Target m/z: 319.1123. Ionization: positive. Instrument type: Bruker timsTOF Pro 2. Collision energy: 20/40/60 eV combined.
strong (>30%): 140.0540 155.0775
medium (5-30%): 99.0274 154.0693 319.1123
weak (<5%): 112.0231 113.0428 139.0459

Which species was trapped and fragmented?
[M+H]+
Best-fit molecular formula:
C16H18N2O3S
What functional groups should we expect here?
lactam, benzene ring, thiazole
Annotation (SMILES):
CC(C)(C)c1csc(COc2cccc3c2NC(=O)CO3)n1
